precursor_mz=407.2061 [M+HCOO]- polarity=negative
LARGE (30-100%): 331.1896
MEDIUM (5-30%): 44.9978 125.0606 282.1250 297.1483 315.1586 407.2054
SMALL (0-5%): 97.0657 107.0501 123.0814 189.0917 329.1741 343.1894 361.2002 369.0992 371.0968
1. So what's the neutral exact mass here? 362.2093
2. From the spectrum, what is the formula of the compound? C21H30O5
3. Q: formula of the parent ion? C22H31O7-
4. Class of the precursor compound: Steroids and steroid derivatives / Hydroxysteroids
5. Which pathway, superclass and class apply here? Terpenoids / Steroids / Pregnane steroids
6. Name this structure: hydrocortisone
7. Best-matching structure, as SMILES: CC12CCC(=O)C=C1CCC1C2C(O)CC2(C)C1CCC2(O)C(=O)CO
8. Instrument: Orbitrap ID-X, MSn scans merged into one pseudo-MS2
9. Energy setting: merged NCE 20/30/40/60
